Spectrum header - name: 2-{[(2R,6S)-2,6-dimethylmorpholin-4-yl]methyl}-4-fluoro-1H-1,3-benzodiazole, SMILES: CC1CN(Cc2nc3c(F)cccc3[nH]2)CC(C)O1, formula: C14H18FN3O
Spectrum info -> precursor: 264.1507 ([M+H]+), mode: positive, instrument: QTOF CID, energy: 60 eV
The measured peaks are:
70.0657/100 C4H8N+, 71.0733/29 C4H9N+, 72.0811/5 C4H10N+, 75.0233/3, 84.0813/69 C5H10N+
85.0888/27 C5H11N+, 86.0606/22 C4H8NO+, 86.0971/11 C5H12N+, 94.0655/18 C6H8N+, 95.0300/6
95.0735/26 C6H9N+, 97.0655/4 C6H9O+, 98.0968/17 C6H12N+, 100.1123/4 C6H14N+, 102.0340/10 C7H4N+
110.0966/54 C7H12N+, 113.0842/5 C6H11NO+, 128.1072/77 C7H14NO+, 129.0455/5, 149.0519/9 C8H6FN2+
Collision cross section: 163.8
